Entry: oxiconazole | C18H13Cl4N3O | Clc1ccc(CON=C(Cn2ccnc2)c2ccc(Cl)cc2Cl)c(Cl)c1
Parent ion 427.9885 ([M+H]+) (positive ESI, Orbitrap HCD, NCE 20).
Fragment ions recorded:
#MZ,rel_int [%]
427.9881,70
269.0114,23
234.0426,14
158.9761,6
82.0523,100
81.0445,5
